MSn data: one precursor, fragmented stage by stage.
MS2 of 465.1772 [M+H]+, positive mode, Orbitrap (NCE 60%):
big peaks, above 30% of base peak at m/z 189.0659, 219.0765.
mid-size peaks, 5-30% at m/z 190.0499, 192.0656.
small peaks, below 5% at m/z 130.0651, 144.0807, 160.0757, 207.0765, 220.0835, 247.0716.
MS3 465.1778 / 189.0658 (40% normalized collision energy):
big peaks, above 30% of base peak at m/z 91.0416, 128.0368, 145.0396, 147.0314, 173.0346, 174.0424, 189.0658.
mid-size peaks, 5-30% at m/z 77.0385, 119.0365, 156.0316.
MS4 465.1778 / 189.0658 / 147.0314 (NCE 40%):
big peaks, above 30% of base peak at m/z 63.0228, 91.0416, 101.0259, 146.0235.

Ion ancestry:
C24H25N4O6+, minus C14H16N2O4 gives C10H9N2O2+, minus C2H4N gives C8H5NO2+
Question: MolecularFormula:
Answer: C24H24N4O6
Question: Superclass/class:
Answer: Organic acids and derivatives > Carboxylic acids and derivatives
Question: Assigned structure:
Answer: COC(=O)C(Cc1c[nH]c2ccccc12)NC(=O)Cn1cnc2cc(OC)c(OC)cc2c1=O
